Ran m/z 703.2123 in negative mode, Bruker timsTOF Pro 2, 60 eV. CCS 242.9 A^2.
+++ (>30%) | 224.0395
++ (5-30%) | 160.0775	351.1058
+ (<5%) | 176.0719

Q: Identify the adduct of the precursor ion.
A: [2M-H]-
Q: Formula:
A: C16H20N2O5S
Q: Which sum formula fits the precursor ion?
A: C32H39N4O10S2-
Q: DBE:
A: 8
Q: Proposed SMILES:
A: CC1CCC(C(=O)O)N1S(=O)(=O)c1ccc(N2CCCC2=O)cc1
